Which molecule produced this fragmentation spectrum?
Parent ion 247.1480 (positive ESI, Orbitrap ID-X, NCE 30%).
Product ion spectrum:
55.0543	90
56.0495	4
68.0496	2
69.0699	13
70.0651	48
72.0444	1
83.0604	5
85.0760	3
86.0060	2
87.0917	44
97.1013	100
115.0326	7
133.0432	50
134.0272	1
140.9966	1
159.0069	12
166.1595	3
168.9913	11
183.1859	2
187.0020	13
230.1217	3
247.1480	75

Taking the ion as [M+H]+, the neutral mass is 247.1480 - 1.0073 = 246.1407 Da.
Mass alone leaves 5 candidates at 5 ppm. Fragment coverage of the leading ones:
C11H19F5 +0.1 ppm, 0%
C19H18 -0.5 ppm, 49%
C9H16F2N6 +1.1 ppm, 75%
C11H22N2O2S +2.1 ppm, 91%
C6H17F3N6O -3.5 ppm, 11%
No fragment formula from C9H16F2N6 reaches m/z 133.0432, yet C11H22N2O2S explains it as C4H9N2OS+.
Consensus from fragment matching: C11H22N2O2S (+2.1 ppm error, RDBE 2).
So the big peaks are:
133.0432 C4H9N2OS+, loss of C7H14O
115.0326 C4H7N2S+, loss of C7H16O2
97.1013 C7H13+, loss of C4H10N2O2S
87.0917 C4H11N2+, loss of C7H12O2S
70.0651 C4H8N+, loss of C7H15NO2S; pyrrolinium (proline/pyrrolidine immonium)
69.0699 C5H9+, loss of C6H14N2O2S
55.0543 C4H7+, loss of C7H16N2O2S
Substructures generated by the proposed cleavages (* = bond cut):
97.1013 *CC1CCCCC1
87.0917 *N1CCC(N)C1
69.0699 *CCCCC*
Identification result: (3R)-1-cyclohexylmethanesulfonylpyrrolidin-3-amine (C11H22N2O2S) with SMILES NC1CCN(S(=O)(=O)CC2CCCCC2)C1.
